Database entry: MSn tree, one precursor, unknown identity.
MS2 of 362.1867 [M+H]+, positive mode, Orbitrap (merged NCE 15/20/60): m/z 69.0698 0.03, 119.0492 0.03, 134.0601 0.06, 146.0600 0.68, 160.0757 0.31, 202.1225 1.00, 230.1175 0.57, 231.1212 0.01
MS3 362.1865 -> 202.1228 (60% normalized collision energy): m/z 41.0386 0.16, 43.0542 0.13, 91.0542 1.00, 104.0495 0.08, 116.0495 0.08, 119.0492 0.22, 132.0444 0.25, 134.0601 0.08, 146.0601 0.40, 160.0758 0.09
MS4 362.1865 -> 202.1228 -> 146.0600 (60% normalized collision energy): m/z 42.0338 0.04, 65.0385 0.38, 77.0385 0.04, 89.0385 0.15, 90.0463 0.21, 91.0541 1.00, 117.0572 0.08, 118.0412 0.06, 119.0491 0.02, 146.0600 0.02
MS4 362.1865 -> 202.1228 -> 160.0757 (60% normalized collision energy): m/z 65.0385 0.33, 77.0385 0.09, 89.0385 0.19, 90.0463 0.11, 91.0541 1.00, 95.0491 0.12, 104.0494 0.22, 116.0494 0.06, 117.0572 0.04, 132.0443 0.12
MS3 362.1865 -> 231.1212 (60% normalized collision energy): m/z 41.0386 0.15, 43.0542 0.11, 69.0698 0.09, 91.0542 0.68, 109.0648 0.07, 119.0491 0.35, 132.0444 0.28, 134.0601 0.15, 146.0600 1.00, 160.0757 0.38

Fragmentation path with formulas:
C22H24N3O2+ -(C9H8N2O)-> C13H16NO+ -(C4H8)-> C9H8NO+
C22H24N3O2+ -(C9H8N2O)-> C13H16NO+ -(C3H6)-> C10H10NO+
- What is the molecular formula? C22H23N3O2
- Classification: Carboxylic acids and derivatives
- Compound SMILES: CC(C)CC(C(=O)Nc1ccc2[nH]ccc2c1)N1Cc2ccccc2C1=O
